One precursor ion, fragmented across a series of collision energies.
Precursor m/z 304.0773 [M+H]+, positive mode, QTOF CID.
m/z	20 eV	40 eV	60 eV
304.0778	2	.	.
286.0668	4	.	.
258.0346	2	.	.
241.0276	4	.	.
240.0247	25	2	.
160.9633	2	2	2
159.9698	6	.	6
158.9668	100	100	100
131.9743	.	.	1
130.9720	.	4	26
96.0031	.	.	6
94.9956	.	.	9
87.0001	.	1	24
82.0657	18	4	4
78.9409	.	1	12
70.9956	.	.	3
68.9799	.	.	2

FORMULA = C13H18ClNO3S
SMILES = CCOC1CC(O)(CNC(=O)c2scc(C)c2Cl)C1
